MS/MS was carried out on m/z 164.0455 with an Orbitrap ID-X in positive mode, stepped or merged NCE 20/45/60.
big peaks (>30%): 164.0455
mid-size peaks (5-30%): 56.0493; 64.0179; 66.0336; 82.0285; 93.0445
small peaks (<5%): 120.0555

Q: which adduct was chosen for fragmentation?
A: [M+H]+
Q: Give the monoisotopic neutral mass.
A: 163.0382
Q: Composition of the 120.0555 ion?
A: C6H6N3+
Q: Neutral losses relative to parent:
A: CO2 (carbon dioxide) to 120.0555
Q: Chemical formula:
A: C7H5N3O2
Q: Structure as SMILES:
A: O=C(O)c1cccc2nncn12
Q: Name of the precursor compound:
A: [1,2,4]TRIAZOLO[4,3-A]PYRIDINE-5-CARBOXYLIC ACID
